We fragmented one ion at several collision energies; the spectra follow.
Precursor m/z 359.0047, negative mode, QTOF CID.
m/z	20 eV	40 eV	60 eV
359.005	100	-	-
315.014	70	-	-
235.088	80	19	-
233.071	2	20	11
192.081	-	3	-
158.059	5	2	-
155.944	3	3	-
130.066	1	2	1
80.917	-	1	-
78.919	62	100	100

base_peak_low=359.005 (C16H12BrN2O3-); base_peak_high=78.919 (Br-)
adduct	[M-H]-
fragments	315.014 C15H12BrN2O-, 235.088 C15H11N2O-, 233.071 C15H9N2O-, 78.919 Br-
formula	C16H13BrN2O3
name	2-(5-bromopyridine-3-carbonyl)-1,2,3,4-tetrahydroisoquinoline-3-carboxylic acid
smiles	O=C(O)C1Cc2ccccc2CN1C(=O)c1cncc(Br)c1
